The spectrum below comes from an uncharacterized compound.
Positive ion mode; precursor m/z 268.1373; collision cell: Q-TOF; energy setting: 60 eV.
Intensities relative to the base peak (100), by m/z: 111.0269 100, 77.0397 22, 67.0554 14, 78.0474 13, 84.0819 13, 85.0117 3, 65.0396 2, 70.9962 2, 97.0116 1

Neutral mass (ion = [M+H]+): 268.1373 - 1.0073 = 267.1300 Da.
Elemental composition C14H21NO2S (+2.7 ppm, RDBE 5), picked from 11 formulas within 10 ppm.
Subformula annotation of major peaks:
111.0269 C6H7S+, loss of C8H15NO2
84.0819 C5H10N+, loss of C9H12O2S
67.0554 C5H7+, loss of C9H15NO2S
Match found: C14H21NO2S / COCC1(NC(=O)CCc2ccc(C)s2)CCC1
